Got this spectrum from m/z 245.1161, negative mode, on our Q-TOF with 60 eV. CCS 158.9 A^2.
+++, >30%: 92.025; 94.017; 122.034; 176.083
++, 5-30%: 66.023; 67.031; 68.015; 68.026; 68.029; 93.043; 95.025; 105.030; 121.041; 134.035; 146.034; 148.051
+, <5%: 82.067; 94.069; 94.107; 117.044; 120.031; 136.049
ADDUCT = [M-H]-
FORMULA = C11H14N6O
GROUPS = amide; piperidine; pyrazole
NAME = 1-(1H-pyrazole-4-carbonyl)-3-(1H-1,2,3-triazol-1-yl)piperidine
SMILES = C1CCC(n2ccnn2)CN1C(=O)c1cn[nH]c1
